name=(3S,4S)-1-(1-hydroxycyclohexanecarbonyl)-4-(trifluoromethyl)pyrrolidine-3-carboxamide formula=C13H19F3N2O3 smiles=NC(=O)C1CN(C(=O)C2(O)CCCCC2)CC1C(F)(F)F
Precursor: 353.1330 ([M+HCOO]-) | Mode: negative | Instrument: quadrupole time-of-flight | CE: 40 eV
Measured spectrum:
97.067/7 C6H9O-, 106.029/4 C6H4NO-, 121.041/96 C6H5N2O-, 122.024/13 C6H4NO2-, 141.046/4, 142.087/100 C7H12NO2-, 149.035/10 C7H5N2O2-, 247.109/71 C13H15N2O3-
